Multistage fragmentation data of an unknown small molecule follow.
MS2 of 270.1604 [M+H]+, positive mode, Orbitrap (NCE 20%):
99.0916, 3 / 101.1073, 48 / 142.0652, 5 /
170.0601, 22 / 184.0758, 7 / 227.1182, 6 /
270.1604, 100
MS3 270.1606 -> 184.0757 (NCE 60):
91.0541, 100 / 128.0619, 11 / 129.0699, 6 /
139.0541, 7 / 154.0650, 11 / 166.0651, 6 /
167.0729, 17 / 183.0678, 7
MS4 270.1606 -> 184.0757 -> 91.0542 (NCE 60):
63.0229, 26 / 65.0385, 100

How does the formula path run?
C16H20N3O+ -(C4H10N2)-> C12H10NO+
FORMULA	C16H19N3O
SMILES	CN1CCN(C(=O)Cc2cccc3ncccc23)CC1
